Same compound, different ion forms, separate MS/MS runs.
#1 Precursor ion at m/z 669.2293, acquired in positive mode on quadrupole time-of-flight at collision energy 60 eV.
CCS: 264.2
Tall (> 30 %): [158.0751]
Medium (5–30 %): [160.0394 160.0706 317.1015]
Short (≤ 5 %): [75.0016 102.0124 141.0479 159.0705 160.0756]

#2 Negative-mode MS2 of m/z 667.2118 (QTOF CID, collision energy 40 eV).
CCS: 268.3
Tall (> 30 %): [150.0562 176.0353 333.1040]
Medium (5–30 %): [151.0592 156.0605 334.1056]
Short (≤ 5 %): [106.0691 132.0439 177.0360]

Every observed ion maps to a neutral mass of 334.1110 from 669.2293 as [2M+H]+, 334.1095 from 667.2118 as [2M-H]-.
{"formula": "C15H18N4O3S", "fragments": "from the [2M+H]+ precursor, 160.0394 C9H6NO2+; 158.0751 C6H12N3S+", "smiles": "CC(C)(C)c1nnc(NC(=O)NCc2cccc(C(=O)O)c2)s1", "name": "3-({[(5-tert-butyl-1,3,4-thiadiazol-2-yl)carbamoyl]amino}methyl)benzoic acid"}
